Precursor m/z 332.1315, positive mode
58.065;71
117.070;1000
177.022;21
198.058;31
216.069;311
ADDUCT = [M+H]+
NEUTRAL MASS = 331.1242
FORMULA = C18H21NO3S
SMILES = C=CCN(C(=O)CC1C=CS(=O)(=O)C1)C1CCc2ccccc21
INSTRUMENT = Orbitrap ID-X
COLLISION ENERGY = NCE 20
